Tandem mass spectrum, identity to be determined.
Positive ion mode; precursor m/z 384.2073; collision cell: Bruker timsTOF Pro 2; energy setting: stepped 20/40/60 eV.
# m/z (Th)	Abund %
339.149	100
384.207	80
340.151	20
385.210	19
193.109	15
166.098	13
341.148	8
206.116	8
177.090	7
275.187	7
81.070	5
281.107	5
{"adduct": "[M+H]+", "neutral_mass": "383.1991", "fragments": "339.149 C15H23N4O3S+; 193.109 C9H13N4O+; 166.098 C8H12N3O+", "neutral_losses": "C2H7N (dimethylamine or ethylamine) to 339.149", "formula": "C17H29N5O3S", "groups": "alcohol, tertiary amine, aniline nitrogen, pyrrolidine, pyrimidine", "smiles": "CN(C)CC1CC(O)CN1c1cc(NCC2CCS(=O)(=O)CC2)ncn1"}
